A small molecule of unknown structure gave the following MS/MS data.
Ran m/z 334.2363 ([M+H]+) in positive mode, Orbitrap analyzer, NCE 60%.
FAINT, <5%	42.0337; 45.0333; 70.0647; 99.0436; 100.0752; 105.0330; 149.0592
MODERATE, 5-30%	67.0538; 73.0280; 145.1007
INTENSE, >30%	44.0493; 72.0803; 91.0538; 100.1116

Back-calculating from [M+H]+, 334.2363 - 1.0073 yields a neutral mass of 333.2290 Da.
5 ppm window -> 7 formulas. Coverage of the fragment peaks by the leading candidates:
C13H28FN7O2 +0.5 ppm, 78%
C14H32N5O2P -1.0 ppm, 78%
C16H27N7O +3.9 ppm, 94%
C20H31NO3 -4.1 ppm, 100%
m/z 99.0436 fits C5H7O2+ from C20H31NO3 but has no sub-formula in C16H27N7O.
Highest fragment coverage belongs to C20H31NO3, which deviates by -4.1 ppm and has RDBE 6.
Here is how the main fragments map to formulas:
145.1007 C11H13+, loss of C9H19NO3
100.1116 C6H14N+, loss of C14H18O3
91.0538 C7H7+, loss of C13H25NO3
72.0803 C4H10N+, loss of C16H22O3
44.0493 C2H6N+, loss of C18H26O3
Result: carbetapentane | C20H31NO3 | CCN(CC)CCOCCOC(=O)C1(c2ccccc2)CCCC1
Is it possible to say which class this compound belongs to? Benzenoids / Benzene and substituted derivatives
